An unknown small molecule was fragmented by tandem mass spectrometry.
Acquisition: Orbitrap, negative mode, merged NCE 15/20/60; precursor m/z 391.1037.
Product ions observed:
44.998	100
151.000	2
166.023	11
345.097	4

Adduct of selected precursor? [M+HCOO]-. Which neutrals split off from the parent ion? CH2O2 (formic acid from the adduct) to 345.097. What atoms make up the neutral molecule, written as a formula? C14H14F4N4O2. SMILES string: Cn1c(C(F)(F)F)nn(CCNC(=O)Cc2ccc(F)cc2)c1=O.
